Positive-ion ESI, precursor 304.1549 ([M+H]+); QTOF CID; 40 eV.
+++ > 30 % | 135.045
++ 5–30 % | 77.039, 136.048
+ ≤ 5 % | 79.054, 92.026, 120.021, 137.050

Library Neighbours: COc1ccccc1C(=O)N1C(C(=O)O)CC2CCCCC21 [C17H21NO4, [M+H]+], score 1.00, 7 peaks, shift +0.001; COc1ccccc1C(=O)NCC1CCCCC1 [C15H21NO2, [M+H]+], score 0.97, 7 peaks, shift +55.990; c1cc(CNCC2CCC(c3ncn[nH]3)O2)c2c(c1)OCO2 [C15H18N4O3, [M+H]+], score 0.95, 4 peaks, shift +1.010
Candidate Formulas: C8H23FN5O4P (+1.5 ppm), C17H21NO4 (+1.9 ppm), C18H22FNS (+6.3 ppm), C8H20F3N7S (+7.7 ppm); 23 CHNOPSFCl formulas within 10 ppm
Formula: C17H21NO4
Precursor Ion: C17H22NO4+
Smiles: c1cccc(C(=O)N2CCC(C(=O)O)C3CCCC32)c1OC
